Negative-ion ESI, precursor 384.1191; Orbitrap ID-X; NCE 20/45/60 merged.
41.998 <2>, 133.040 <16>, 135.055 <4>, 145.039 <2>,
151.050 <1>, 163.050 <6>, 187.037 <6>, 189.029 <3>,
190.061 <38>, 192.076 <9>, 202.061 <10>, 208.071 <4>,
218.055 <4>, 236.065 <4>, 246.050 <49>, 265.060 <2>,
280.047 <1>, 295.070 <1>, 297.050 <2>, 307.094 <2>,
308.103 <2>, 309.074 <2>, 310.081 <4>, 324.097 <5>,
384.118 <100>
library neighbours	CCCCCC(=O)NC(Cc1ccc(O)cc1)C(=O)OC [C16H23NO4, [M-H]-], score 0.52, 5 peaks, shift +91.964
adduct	[M-H]-
candidate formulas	C19H19N3O6 (-2.6 ppm), C15H21ClFN7S (+3.1 ppm), C13H24ClF4NO5 (-4.0 ppm); 62 CHNOPSFCl formulas within 5 ppm
formula	C19H19N3O6
fragments	246.050 C11H8N3O4-, 202.061 C10H8N3O2-, 192.076 C9H10N3O2-, 190.061 C9H8N3O2-, 133.040 C7H5N2O-
smiles	COc1cccc(C2C3=C(COC3=O)Nc3c2c(=O)n(C)c(=O)n3C)c1OC
